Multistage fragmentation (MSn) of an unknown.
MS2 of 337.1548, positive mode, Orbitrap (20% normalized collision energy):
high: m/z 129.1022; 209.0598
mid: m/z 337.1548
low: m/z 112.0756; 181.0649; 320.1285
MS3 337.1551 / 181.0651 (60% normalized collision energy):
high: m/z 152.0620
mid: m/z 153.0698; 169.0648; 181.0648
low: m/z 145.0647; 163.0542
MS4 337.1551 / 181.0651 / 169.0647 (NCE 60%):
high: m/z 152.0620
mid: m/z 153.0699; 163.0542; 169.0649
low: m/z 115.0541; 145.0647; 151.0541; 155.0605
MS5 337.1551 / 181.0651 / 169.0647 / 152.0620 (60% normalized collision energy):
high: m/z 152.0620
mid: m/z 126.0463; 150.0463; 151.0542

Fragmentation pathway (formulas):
C20H21N2O3+, minus C7H12N2O2 gives C13H9O+, minus C gives C12H9O+, minus HO gives C12H8+
{"adduct": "[M+H]+", "formula": "C20H20N2O3", "smiles": "NC(=O)C1CCCN(C(=O)Cc2cc3c(ccc4ccccc43)o2)C1", "name": "1-(2-{naphtho[2,1-b]furan-2-yl}acetyl)piperidine-3-carboxamide"}
